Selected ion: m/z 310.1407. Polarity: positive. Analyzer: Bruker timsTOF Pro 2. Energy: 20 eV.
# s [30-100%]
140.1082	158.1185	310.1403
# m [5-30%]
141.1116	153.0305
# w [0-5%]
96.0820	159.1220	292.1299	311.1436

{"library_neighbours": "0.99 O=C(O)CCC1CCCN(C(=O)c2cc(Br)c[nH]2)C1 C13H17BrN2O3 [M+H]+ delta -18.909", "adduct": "[M+H]+", "formula": "C14H19N3O5", "fragments": "292.1299 C14H18N3O4+; 158.1185 C8H16NO2+; 153.0305 C6H5N2O3+; 140.1082 C8H14NO+", "rdbe": "7", "groups": "carboxylic acid; amide; piperidine; pyrimidine", "smiles": "Cn1c(=O)[nH]cc(C(=O)N2CCCC(CCC(=O)O)C2)c1=O"}
